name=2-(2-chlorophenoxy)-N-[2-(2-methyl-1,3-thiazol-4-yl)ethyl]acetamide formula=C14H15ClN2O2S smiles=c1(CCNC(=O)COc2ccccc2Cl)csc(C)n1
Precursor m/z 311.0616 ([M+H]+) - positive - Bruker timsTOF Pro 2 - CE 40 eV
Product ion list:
84.004	13
85.011	57
111.000	6
113.020	16
114.038	11 (C5H8NS+)
125.030	47 (C6H7NS+)
126.038	100 (C6H8NS+)
141.011	15
CCS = 170.6
